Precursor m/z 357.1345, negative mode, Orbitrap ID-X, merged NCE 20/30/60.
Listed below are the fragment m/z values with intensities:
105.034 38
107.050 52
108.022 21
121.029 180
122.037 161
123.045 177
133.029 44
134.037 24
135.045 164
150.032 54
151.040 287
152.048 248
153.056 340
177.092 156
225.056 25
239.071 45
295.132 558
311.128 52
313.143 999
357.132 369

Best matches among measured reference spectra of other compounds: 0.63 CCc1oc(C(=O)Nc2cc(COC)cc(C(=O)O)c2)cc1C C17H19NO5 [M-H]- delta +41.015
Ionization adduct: [M-H]-
Monoisotopic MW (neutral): 358.1416
What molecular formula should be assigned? C20H22O6
Which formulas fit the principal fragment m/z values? 295.132 C19H19O3-; 153.056 C8H9O3-; 152.048 C8H8O3-; 151.040 C8H7O3-; 121.029 C7H5O2-
Chemical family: Benzene and substituted derivatives / Diphenylethers
Identity: 2-Hydroxy-6-[2-hydroxy-6-(hydroxymethyl)-4-methyl-phenoxy]-3-(3-methylbut-2-enyl)benzoic acid
Structure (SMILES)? CC(C)=CCc1ccc(Oc2c(O)cc(C)cc2CO)c(C(=O)O)c1O
List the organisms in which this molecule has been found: Trichoderma harzianum, Talaromyces pinophilus
